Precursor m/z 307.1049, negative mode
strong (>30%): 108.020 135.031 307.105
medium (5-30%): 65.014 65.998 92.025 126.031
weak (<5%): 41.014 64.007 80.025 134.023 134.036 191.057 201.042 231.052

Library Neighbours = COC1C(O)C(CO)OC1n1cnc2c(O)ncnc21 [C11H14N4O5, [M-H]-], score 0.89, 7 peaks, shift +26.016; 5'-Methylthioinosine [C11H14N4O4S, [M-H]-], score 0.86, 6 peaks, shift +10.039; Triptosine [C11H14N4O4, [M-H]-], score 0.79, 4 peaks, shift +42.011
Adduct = [M-H]-
Candidate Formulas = C9H12F4N8 (+0.2 ppm), C13H16N4O5 (+0.3 ppm), C9H20F3N2O4P (+2.9 ppm), C15H26Cl2S (-3.4 ppm), C15H23Cl2FO (+3.8 ppm); 23 CHNOPSFCl formulas within 5 ppm
Formula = C13H16N4O5
Class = Nucleosides, nucleotides, and analogues / Purine nucleosides
Groups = alcohol, imidazole, pyrimidine
Name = 2',3'-O-Isopropylideneinosine
Smiles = CC1(C)OC2C(CO)OC(n3cnc4c(=O)nc[nH]c43)C2O1
Instrument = Orbitrap ID-X, MSn scans merged into one pseudo-MS2
Collision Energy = NCE 20/40/45/60 merged
